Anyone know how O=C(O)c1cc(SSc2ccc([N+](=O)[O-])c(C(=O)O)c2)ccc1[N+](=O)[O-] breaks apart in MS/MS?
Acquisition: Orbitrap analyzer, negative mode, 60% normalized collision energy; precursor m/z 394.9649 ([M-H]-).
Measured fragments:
High at m/z 63.0237	122.9909 [C6H3OS-]	138.0196 [C6H4NO3-]	153.9968 [C6H4NO2S-]	154.9631 [C6H3OS2-].
Mid at m/z 45.9931 [NO2-]	56.9800	83.9911	107.9911 [C5H2NS-]	108.0215	123.9987 [C6H4OS-].
